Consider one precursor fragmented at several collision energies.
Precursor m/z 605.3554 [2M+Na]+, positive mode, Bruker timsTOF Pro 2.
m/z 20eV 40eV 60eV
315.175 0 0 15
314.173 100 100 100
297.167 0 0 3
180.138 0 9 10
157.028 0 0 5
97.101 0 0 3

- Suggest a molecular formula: C17H25NO3
- Annotated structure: O=C(Cc1ccccc1O)N(CCO)CC1CCCCC1
